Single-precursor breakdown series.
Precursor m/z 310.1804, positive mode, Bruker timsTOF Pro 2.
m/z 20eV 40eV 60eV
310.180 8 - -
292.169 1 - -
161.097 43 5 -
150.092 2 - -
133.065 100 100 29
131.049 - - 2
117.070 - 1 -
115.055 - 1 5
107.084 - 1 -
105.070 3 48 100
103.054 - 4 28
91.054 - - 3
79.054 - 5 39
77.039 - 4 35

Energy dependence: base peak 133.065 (C9H9O+) at low CE -> 105.070 (C8H9+) at high CE.
{"adduct": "[M+H]+", "fragments": "161.097 C11H13O+; 133.065 C9H9O+; 105.070 C8H9+; 103.054 C8H7+; 79.054 C6H7+; 77.039 C6H5+", "formula": "C20H23NO2", "smiles": "O(CC)c1cccc(C2CC2NC(=O)c2ccc(C)c(C)c2)c1"}
